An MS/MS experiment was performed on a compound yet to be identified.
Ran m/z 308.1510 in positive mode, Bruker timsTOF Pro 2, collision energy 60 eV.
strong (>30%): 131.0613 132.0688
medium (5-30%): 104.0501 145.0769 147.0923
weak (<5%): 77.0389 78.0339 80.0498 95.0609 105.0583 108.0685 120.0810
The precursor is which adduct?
[M+H]+
Give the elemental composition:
C17H17N5O
What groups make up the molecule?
nitrile, urea, benzene ring, pyrimidine
Output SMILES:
Cc1ccnc(C(NC(=O)Nc2ccc(C#N)cc2)C2CC2)n1
